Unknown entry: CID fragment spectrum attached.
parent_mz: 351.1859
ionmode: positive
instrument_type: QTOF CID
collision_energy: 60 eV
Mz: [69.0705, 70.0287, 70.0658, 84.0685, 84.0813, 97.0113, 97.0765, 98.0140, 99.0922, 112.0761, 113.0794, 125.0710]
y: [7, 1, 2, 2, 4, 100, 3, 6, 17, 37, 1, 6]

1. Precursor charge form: [M+H]+
2. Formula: C17H26N4O2S
3. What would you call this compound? 2-[4-(piperidine-1-carbonyl)piperazin-1-yl]-N-[(thiophen-2-yl)methyl]acetamide
4. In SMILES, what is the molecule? C1CN(CC(=O)NCc2cccs2)CCN1C(=O)N1CCCCC1
